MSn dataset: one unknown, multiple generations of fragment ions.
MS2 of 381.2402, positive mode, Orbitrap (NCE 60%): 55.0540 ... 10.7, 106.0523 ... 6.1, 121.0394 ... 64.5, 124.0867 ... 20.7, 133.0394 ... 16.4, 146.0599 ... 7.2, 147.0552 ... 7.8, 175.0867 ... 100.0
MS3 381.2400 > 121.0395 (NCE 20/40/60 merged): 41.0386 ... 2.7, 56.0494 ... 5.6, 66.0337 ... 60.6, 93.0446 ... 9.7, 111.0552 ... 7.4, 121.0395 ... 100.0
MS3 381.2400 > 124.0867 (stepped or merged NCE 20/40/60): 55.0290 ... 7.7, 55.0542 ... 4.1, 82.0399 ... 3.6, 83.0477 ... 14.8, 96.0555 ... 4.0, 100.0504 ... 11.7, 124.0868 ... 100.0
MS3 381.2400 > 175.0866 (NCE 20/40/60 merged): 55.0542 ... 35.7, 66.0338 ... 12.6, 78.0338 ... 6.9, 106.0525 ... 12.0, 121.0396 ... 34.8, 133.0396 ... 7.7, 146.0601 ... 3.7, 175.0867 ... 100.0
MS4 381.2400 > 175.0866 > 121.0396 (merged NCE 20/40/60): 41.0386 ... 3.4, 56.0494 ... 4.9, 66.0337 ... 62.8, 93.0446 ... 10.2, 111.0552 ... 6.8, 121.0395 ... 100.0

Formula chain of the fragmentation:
C21H29N6O+ -(C15H24N4)-> C6H5N2O+
C21H29N6O+ -(C15H19N3O)-> C6H10N3+
C21H29N6O+ -(C11H18N4)-> C10H11N2O+ -(C4H6)-> C6H5N2O+
- Ionized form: [M+H]+
- Give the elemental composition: C21H28N6O
- Resolved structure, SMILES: O=C(c1ccc(NCC2CC2)nc1)N1CCCCC1c1nnc2n1CCCC2
